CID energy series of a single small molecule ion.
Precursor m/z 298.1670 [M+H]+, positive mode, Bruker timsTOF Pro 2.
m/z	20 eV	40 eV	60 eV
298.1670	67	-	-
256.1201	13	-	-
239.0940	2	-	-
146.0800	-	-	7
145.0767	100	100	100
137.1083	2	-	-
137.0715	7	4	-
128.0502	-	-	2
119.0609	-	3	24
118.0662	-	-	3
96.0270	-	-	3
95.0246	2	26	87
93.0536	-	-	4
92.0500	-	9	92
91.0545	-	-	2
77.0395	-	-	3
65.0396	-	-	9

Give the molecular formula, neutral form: C16H19N5O
What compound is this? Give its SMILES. CC(NC(=O)c1ccnn1C(C)C)c1nc2ccccc2[nH]1
